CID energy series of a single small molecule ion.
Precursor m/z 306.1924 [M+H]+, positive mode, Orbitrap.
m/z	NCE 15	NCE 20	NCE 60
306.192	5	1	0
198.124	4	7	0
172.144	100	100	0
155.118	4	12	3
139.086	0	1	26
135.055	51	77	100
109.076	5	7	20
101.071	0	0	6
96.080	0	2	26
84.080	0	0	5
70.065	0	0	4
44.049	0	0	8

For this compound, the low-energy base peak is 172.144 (C8H18N3O+) and the high-energy base peak is 135.055 (C7H7N2O+).
Write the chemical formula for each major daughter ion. 172.144 C8H18N3O+, 155.118 C8H15N2O+, 139.086 C7H11N2O+, 135.055 C7H7N2O+, 109.076 C6H9N2+, 96.080 C6H10N+. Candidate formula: C15H23N5O2. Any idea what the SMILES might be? CNC(=O)CN1CCC(NC(=O)Nc2ccnc(C)c2)CC1.
